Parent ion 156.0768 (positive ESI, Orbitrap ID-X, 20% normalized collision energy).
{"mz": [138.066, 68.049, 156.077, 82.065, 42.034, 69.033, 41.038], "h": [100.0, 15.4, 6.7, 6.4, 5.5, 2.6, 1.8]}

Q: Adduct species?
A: [M+H]+
Q: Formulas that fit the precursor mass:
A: C6H9N3O2 (+0.3 ppm)
Q: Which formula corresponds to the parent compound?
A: C6H9N3O2
Q: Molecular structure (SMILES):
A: OC(=O)CCc1cn(C)nn1
